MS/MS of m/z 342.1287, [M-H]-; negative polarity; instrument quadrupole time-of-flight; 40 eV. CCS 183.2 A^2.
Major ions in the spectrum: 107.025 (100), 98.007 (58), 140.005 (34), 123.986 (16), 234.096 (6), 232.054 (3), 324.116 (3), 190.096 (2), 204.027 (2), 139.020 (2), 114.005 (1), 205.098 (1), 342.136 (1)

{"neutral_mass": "343.1354", "formula": "C18H21N3O2S", "groups": "amide, tertiary amine, benzene ring, pyrrolidine, thiophene", "smiles": "c1cc(C(N)=O)c(NC(=O)CN2CCCC2Cc2ccccc2)s1"}
